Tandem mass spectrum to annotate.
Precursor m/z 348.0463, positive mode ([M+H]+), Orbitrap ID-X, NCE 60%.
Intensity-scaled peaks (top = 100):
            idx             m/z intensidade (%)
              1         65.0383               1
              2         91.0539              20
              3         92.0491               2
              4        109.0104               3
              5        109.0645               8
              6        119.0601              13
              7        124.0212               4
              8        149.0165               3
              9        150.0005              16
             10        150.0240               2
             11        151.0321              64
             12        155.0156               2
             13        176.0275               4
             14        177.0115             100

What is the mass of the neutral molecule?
347.0398
Dominant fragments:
177.0115 C8H5N2OS+, 176.0275 C8H6N3S+, 151.0321 C7H7N2S+, 150.0005 C7H4NOS+, 149.0165 C7H5N2S+, 124.0212 C6H6NS+, 109.0104 C6H5S+, 91.0539 C7H7+
Peak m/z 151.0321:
C7H7N2S+
Which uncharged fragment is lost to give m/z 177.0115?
C7H9NO2S
MolecularFormula:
C15H13N3O3S2
Unsaturation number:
11
What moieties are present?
sulfonamide; urea; benzene ring; thiazole
Deduced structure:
Cc1ccc(S(=O)(=O)NC(=O)Nc2nc3ccccc3s2)cc1
